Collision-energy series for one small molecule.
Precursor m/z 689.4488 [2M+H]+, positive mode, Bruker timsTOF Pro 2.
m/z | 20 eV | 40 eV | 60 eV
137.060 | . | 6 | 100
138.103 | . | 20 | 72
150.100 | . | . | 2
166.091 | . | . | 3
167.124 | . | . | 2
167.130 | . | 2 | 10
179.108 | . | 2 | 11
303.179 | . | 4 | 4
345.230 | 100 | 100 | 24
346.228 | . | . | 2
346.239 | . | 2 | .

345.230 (C19H29N4O2+) dominates at low energy and 137.060 (C8H9O2+) at high energy.
formula: C19H28N4O2
smiles: c1ccc(CNCc2nnc3n2CCCCC3)c(OC(C)C)c1OC
